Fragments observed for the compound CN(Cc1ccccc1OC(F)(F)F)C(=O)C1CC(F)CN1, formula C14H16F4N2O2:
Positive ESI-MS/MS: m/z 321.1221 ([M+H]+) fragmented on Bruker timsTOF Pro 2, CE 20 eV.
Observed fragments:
strong (>30%): 321.1229 [C14H17F4N2O2+] 206.0793 [C9H11F3NO+] 88.0565 [C4H7FN+]
medium (5-30%): 175.0375
weak (<5%): 262.0857 [C12H12F4NO+]
CCS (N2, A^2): 163.4
